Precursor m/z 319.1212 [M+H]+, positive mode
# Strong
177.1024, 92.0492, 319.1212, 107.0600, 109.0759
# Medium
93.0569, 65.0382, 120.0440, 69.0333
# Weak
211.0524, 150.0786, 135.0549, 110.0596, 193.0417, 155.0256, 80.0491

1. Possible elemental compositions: C8H21ClFN6O2P (+1.0 ppm), C17H19ClN2O2 (+1.3 ppm), C9H23ClN4O4S (+3.4 ppm), C11H20F2O8 (+4.1 ppm); 29 CHNOPSFCl formulas within 5 ppm
2. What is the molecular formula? C17H19ClN2O2
3. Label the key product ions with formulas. 177.1024 C10H13N2O+, 109.0759 C6H9N2+, 107.0600 C6H7N2+, 93.0569 C6H7N+, 92.0492 C6H6N+
4. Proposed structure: Cc1cc(Cl)ccc1OCCCC(=O)NCc1cccnc1
5. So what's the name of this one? 4-(4-chloro-2-methylphenoxy)-N-(pyridin-3-ylmethyl)butanamide
6. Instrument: Orbitrap ID-X
7. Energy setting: NCE 20/30/60 merged
